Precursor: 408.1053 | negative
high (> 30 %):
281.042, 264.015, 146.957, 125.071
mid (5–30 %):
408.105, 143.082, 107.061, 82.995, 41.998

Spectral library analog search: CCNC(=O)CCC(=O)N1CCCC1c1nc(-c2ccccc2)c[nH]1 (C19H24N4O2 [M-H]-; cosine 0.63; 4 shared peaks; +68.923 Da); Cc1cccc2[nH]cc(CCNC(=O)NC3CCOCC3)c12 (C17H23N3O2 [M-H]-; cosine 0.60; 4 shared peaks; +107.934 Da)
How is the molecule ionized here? [M-H]-
Determine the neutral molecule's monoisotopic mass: 409.1130
Formulas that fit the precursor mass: C18H23N3O4S2 (-1.0 ppm), C16H17F2N7O2S (-1.6 ppm), C14H20FN3O10 (-1.7 ppm), C13H23F3NO8P (+3.0 ppm); 89 CHNOPSFCl formulas within 5 ppm
Formula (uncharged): C18H23N3O4S2
Loss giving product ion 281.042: C6H9NO2
Can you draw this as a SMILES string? CC(NC(=O)CCCCC(N)=O)c1ccccc1NS(=O)(=O)c1cccs1
Instrument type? Orbitrap ID-X
CE: 45% (normalized)
